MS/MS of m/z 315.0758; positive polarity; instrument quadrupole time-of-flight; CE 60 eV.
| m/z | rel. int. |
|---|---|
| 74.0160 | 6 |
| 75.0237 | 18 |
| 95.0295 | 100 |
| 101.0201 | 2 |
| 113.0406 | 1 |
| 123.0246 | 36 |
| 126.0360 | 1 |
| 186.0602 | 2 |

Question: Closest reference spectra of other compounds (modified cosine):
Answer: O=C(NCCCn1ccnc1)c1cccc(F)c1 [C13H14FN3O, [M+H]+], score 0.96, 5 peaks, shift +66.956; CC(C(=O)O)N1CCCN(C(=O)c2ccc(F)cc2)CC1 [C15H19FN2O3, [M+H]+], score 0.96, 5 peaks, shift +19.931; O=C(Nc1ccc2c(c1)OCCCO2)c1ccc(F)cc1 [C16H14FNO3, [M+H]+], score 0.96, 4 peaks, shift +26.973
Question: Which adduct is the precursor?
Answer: [M+H]+
Question: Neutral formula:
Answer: C14H10F4N2O2
Question: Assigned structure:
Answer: O=C(Nc1cccn(CC(F)(F)F)c1=O)c1ccc(F)cc1
